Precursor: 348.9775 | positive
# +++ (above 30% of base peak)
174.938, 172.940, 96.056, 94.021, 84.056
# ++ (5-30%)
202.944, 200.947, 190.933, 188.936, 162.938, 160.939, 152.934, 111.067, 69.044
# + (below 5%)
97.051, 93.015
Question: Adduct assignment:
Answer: [M+H]+
Question: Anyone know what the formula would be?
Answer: C10H10BrFN4O2S
Question: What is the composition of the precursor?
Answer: C10H11BrFN4O2S+
Question: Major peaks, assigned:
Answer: 172.940 C6H3BrF+; 96.056 C4H6N3+; 94.021 C6H3F+
Question: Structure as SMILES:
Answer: Cn1ncnc1CNS(=O)(=O)c1c(F)cccc1Br
Question: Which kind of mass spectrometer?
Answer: Bruker timsTOF Pro 2
Question: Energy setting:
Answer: 60 eV
Question: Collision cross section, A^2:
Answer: 162.8
